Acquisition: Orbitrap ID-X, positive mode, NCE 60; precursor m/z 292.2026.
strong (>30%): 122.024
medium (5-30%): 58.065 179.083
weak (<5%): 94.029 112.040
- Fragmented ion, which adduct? [M+H]+
- Molecule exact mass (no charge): 291.1947
- Elemental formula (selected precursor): C16H26N3O2+
- For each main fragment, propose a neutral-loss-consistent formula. 179.083 C9H11N2O2+, 122.024 C6H4NO2+, 58.065 C3H8N+
- State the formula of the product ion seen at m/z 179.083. C9H11N2O2+
- Which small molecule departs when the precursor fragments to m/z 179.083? C7H15N
- What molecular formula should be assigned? C16H25N3O2
- Total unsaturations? 6
- Detected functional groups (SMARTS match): amide, tertiary amine, pyridine
- SMILES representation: CC(C)Oc1ccc(C(=O)NCC(C)N(C)C2CC2)cn1
